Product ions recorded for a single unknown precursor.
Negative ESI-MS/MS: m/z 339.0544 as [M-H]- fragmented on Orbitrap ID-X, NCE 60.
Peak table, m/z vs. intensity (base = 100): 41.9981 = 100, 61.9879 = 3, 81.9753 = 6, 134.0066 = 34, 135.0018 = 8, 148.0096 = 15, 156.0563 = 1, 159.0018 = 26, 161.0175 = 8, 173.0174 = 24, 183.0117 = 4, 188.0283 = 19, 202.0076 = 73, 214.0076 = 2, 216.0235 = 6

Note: [M-H]- assumed; M = 339.0544 + 1.0073 = 340.0617 Da.
57 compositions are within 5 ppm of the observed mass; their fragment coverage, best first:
C16H12N4O3S -3.9 ppm, 100%
C10H13N8O2PS -0.9 ppm, 99%
C14H11F3N4OS +3.3 ppm, 99%
C11H13ClN8OS -1.4 ppm, 98%
C9H15ClFN6O3P +0.3 ppm, 86%
C16H12N4O3S is favoured by the fragmentation data (-3.9 ppm; RDBE 13).
Product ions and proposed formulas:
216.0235 C10H6N3OS-, loss of C6H5NO2
202.0076 C9H4N3OS-, loss of C7H7NO2
188.0283 C9H6N3S-, loss of C7H5NO3
41.9981 CNO-, loss of C15H11N3O2S; cyanate
Formula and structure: C16H12N4O3S; O=C(Cn1cnc2c(sc3ncccc32)c1=O)NCc1ccco1
